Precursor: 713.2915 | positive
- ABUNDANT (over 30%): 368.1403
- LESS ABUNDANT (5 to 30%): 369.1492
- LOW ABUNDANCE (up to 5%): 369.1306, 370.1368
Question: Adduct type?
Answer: [2M+Na]+
Question: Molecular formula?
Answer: C18H23N3O2S
Question: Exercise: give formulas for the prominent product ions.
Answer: 368.1403 C18H23N3NaO2S+
Question: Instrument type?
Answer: Bruker timsTOF Pro 2
Question: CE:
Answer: 20 eV
Question: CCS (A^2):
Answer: 263.0
